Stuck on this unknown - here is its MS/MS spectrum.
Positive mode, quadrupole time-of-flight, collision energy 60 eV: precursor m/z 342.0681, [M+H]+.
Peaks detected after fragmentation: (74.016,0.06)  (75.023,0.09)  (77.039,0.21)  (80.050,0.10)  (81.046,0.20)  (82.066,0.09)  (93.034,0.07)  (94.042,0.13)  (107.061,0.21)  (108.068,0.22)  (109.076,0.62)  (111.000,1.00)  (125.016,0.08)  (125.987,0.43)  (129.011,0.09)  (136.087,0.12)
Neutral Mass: 341.0601
Formula: C14H16ClN3O3S
Smiles: n1[nH]cc2c1C(C)CN(S(=O)(=O)c1ccc(Cl)cc1OC)C2
